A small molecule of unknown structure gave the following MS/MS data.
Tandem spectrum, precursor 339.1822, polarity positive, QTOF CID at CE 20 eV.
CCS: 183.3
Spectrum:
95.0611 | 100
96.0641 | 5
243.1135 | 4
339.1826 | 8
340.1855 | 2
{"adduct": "[M+H]+", "formula": "C19H22N4O2", "smiles": "Cn1cc(CN2CCCN(C(=O)c3cc4ccccc4o3)CC2)cn1"}
